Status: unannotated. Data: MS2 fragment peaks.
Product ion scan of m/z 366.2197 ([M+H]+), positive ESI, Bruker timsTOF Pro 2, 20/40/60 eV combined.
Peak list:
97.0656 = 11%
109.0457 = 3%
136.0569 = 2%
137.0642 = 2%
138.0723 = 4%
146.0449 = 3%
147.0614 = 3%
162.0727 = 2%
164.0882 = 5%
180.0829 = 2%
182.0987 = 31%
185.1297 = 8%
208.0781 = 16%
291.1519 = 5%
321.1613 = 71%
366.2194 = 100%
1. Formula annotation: C19H28FN3O3
2. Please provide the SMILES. CN(C)C1(CNC(=O)N2CCOC(c3cccc(F)c3)C2)CCOCC1
